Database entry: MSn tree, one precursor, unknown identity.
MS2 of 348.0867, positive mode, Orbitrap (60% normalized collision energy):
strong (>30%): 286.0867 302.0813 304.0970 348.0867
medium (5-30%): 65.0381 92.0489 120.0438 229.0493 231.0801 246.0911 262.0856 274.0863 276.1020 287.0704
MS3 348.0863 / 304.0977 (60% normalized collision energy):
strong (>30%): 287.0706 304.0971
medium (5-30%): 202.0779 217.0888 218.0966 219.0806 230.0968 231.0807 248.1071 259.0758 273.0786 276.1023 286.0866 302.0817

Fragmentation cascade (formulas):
C20H14NO5+, minus CO2 gives C19H14NO3+
ADDUCT	[M+H]+
FORMULA	C20H13NO5
CLASS	Benzopyrans / 1-benzopyrans
SMILES	Nc1ccc2c(c1)C1(OC2=O)c2ccc(O)cc2Oc2cc(O)ccc21
NAME	6-Aminofluorescein
